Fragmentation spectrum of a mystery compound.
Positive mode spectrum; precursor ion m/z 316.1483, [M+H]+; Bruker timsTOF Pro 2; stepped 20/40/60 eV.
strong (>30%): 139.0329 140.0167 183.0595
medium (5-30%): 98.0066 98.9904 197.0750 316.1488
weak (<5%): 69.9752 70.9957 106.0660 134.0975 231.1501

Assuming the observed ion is [M+H]+, M is 316.1483 - 1.0073 = 315.1410 Da.
Elemental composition C17H21N3OS (+1.6 ppm, RDBE 9), picked from 34 formulas within 10 ppm.
Interpretation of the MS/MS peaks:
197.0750 C9H13N2OS+, loss of C8H9N
183.0595 C8H11N2OS+, loss of C9H11N
140.0167 C6H6NOS+, loss of C11H16N2
139.0329 C6H7N2S+, loss of C11H15NO
98.0066 C4H4NS+, loss of C13H18N2O
Product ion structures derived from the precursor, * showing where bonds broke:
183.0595 *CCN(*)C(=O)c1nc(C)sc1C
140.0167 *C(=O)c1nc(C)sc1C
Match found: C17H21N3OS / Cc1nc(C(=O)N2CCN(C)CC2c2ccccc2)c(C)s1
